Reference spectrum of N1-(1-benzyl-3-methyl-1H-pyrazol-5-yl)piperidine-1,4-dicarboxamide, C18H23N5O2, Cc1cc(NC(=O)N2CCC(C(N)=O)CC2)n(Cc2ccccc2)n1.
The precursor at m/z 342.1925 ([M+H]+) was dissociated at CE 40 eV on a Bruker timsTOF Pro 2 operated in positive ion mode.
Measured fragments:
(84.081 5)(C5H10N+) (91.055 100)(C7H7+) (112.076 19)(C6H10NO+) (129.103 4)(C6H13N2O+) (214.098 13)(C12H12N3O+).
Ion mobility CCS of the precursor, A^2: 184.3
